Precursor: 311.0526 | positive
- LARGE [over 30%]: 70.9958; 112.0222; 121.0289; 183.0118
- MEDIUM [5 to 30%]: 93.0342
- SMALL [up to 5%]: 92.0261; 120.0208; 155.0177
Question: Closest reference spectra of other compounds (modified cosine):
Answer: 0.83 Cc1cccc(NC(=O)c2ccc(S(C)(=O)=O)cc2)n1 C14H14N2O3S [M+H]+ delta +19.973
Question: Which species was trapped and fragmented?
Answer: [M+H]+
Question: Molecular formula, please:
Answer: C13H14N2O3S2
Question: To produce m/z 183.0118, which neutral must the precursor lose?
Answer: C5H8N2S
Question: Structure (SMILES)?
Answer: Cc1nc(CNC(=O)c2ccc(S(C)(=O)=O)cc2)cs1
Question: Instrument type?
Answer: Bruker timsTOF Pro 2
Question: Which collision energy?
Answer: 40 eV
Question: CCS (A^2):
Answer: 178.2
